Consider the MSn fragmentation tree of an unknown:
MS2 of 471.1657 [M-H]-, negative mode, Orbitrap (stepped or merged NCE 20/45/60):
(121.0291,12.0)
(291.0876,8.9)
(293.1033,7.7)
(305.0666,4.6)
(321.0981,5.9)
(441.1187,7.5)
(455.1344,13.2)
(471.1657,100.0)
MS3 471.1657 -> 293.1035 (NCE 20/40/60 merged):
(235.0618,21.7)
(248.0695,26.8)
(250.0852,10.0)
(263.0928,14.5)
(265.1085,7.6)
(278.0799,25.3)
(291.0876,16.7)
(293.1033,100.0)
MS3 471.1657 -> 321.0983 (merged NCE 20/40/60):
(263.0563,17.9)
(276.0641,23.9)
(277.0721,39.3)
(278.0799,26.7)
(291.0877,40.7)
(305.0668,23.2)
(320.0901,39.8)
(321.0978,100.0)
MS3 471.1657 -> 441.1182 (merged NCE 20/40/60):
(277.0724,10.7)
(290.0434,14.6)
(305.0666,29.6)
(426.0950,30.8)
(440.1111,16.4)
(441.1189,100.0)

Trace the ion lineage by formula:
C26H23N4O5- -(C10H10O3)-> C16H13N4O2-
C26H23N4O5- -(C9H10O2)-> C17H13N4O3-
C26H23N4O5- -(C2H6)-> C24H17N4O5-
1. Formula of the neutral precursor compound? C26H24N4O5
2. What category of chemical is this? Anilides
3. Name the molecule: Lotamilast
4. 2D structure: CNc1nc(-c2cccc(NC(=O)c3ccc(C(=O)OC)cc3)c2)c2cc(OC)c(OC)cc2n1
